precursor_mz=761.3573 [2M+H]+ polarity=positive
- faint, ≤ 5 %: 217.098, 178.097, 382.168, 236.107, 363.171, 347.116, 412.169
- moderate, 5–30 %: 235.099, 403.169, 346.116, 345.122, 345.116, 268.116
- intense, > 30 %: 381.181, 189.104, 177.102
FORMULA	C22H24N2O4
FRAGMENTS	363.171 C22H23N2O3+; 236.107 C16H14NO+; 217.098 C12H13N2O2+; 189.104 C11H13N2O+; 177.102 C10H13N2O+
SMILES	c1(NC(=O)COc2cccc3c2OC(C)(C)C3)cccc(N2CCCC2=O)c1
INSTRUMENT	Bruker timsTOF Pro 2
COLLISION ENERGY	20/40/60 eV combined
CCS	271.0
